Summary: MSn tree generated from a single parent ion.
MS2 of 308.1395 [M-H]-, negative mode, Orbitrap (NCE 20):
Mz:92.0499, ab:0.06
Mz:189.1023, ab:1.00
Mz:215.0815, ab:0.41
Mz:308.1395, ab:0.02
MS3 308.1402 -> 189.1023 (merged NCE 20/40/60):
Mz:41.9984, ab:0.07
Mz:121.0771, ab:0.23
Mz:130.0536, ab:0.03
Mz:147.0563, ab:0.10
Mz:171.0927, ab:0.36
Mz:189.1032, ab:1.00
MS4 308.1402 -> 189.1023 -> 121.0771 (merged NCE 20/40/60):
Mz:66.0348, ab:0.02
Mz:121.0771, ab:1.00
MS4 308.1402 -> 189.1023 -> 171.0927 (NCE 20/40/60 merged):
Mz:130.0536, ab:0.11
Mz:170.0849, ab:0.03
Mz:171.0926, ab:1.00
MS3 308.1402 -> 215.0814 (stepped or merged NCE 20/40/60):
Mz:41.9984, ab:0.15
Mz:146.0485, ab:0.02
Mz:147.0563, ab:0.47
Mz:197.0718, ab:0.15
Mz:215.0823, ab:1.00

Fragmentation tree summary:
C18H18N3O2- -(C7H5NO)-> C11H13N2O- -(C4H4O)-> C7H9N2-
C18H18N3O2- -(C7H5NO)-> C11H13N2O- -(H2O)-> C11H11N2-
C18H18N3O2- -(C6H7N)-> C12H11N2O2-
Formula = C18H19N3O2
Smiles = Cc1c(NC(=O)Nc2ccccc2)cccc1NC(=O)C1CC1
